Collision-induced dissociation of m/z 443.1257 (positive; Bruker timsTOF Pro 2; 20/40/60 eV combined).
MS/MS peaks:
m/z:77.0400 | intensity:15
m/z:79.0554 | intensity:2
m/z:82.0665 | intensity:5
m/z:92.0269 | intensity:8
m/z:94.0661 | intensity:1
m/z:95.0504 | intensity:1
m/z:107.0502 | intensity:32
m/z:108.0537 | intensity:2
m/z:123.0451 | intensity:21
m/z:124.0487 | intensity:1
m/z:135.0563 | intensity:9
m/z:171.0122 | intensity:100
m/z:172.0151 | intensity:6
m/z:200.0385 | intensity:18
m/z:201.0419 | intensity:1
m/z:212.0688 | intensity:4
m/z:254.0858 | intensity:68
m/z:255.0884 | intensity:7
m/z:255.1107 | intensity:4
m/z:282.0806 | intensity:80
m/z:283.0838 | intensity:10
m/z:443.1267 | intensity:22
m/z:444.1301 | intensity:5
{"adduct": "[M+H]+", "formula": "C20H21F3N2O4S", "smiles": "N(C(=O)C1CCN(S(=O)(=O)c2ccc(OC)cc2)CC1)c1ccc(C(F)(F)F)cc1"}
